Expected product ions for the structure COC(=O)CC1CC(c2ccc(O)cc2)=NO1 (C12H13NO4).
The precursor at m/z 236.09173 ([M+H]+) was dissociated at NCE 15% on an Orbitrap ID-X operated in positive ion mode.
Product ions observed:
m/z;I(rel);label
43.01780;0.056;C2H3O+
61.02825;0.054;C2H5O2+
103.03882;0.241;C4H7O3+
134.05997;0.393;C8H8NO+
186.05518;0.034;C11H8NO2+
218.08165;1.000;C12H12NO3+
236.09236;0.127;C12H14NO4+
